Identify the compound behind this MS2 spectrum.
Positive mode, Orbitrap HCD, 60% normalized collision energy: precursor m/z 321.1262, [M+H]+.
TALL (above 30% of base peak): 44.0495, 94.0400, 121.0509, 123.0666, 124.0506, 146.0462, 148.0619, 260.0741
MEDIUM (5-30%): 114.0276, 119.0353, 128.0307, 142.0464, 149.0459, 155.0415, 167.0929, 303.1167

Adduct [M+H]+ -> M = 321.1262 - 1.0073 = 320.1189 Da
30 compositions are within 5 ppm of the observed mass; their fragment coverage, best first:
C14H14F2N6O -2.5 ppm, 100%
C9H17FN8O2S +3.1 ppm, 81%
C10H21N6O2PS +1.5 ppm, 79%
C17H13FN6 +1.1 ppm, 75%
In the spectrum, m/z 303.1167 is attributed to C14H13F2N6+ from C14H14F2N6O, which C9H17FN8O2S cannot reproduce.
Assigned: C14H14F2N6O; ppm error -2.5; rings + double bonds 10.
Proposed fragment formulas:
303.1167 C14H13F2N6+, loss of water (H2O)
260.0741 C12H8F2N5+, loss of C2H7NO
148.0619 C6H6N5+, loss of C8H9F2NO
146.0462 C6H4N5+, loss of C8H11F2NO
128.0307 C6H4F2N+, loss of C8H11N5O
114.0276 C6H4F2+, loss of C8H11N6O
44.0495 C2H6N+, loss of C12H9F2N5O
Likely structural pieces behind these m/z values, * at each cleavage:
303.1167 *CCNc1nc(Nc2ccc(F)c(F)c2)nc2c1cnn2C
260.0741 *c1nc(Nc2ccc(F)c(F)c2)nc2c1cnn2C
128.0307 *Nc1ccc(F)c(F)c1
114.0276 *c1ccc(F)c(F)c1
Compound: Cn1ncc2c(NCCO)nc(Nc3ccc(F)c(F)c3)nc21; Formula: C14H14F2N6O
